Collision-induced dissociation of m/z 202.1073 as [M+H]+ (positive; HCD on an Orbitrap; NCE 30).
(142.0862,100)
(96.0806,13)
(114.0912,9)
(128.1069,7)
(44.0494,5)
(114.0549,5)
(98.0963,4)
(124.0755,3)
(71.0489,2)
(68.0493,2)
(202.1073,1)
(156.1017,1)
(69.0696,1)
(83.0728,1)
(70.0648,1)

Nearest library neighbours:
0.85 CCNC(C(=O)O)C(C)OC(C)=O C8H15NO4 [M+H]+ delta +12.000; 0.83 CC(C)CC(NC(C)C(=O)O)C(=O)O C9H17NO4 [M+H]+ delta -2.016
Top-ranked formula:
C9H15NO4
Formula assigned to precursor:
C9H16NO4+
How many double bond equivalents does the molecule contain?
3
What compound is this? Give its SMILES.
OC(=O)CN1CCCCC(OC)C1=O
